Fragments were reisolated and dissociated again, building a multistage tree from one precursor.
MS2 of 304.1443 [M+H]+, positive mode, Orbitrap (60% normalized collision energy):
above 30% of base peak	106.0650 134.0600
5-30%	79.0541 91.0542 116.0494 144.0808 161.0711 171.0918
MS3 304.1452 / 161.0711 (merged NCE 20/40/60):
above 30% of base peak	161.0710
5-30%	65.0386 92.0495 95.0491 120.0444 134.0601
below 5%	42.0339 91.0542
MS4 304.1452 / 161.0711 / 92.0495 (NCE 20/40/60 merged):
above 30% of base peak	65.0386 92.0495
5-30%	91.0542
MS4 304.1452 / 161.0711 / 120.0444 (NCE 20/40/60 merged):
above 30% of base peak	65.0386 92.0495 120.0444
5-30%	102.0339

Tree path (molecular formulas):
C19H18N3O+, minus C10H9N gives C9H9N2O+, minus C3H3NO gives C6H6N+
C19H18N3O+, minus C10H9N gives C9H9N2O+, minus C2H3N gives C7H6NO+
{"formula": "C19H17N3O", "np_class": "Alkaloids / Anthranilic acid alkaloids", "name": "Evodiamine", "smiles": "CN1c2ccccc2C(=O)N2CCc3c([nH]c4ccccc34)C21"}
